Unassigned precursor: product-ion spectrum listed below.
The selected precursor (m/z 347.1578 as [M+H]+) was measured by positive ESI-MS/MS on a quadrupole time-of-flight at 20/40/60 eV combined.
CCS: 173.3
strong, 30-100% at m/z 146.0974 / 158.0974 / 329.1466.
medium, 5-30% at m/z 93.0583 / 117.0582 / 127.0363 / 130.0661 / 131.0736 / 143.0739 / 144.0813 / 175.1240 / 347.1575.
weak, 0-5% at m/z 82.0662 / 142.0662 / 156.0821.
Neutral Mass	346.1493
Precursor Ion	C19H21F2N2O2+
Fragments	329.1466 C19H19F2N2O+; 144.0813 C10H10N+; 127.0363 C7H5F2+
Neutral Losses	H2O (water) to 329.1466
Formula	C19H20F2N2O2
Rdbe	10
Smiles	O=C(Cc1ccc(F)c(F)c1)N1CCC(O)(Cc2ccccn2)CC1
